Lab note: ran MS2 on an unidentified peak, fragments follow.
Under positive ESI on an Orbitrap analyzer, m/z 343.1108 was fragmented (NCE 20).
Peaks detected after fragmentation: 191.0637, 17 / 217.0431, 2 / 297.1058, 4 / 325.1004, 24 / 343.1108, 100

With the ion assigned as [M+H]+, the free molecule has mass 343.1108 - 1.0073 = 342.1035.
Mass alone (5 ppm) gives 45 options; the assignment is C18H18N2O3S, error -0.8 ppm, RDBE 11.
Peak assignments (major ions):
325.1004 C18H17N2O2S+, loss of water (H2O)
297.1058 C17H17N2OS+, loss of formic acid (or H2O + CO) (CH2O2)
191.0637 C10H11N2S+, loss of C8H8O3
Here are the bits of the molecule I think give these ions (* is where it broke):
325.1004 *C(=O)C1CC=CCC1C(=O)Nc1ccc(-c2csc(C)n2)cc1
297.1058 *C1CC=CCC1C(=O)Nc1ccc(-c2csc(C)n2)cc1
191.0637 *Nc1ccc(-c2csc(C)n2)cc1
The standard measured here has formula C18H18N2O3S and structure Cc1nc(-c2ccc(NC(=O)C3CC=CCC3C(=O)O)cc2)cs1.
